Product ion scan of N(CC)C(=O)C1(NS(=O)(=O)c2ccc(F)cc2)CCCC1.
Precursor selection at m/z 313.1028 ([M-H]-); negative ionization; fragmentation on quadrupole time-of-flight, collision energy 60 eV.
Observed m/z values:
61.9712   2 | 63.9622   6 | 77.9652   10 | 78.9732   16 | 79.9816   22 | 90.0348   8 | 95.0305   38 | 110.0412   100 | 111.0256   4 | 158.9925   7 | 174.0036   65
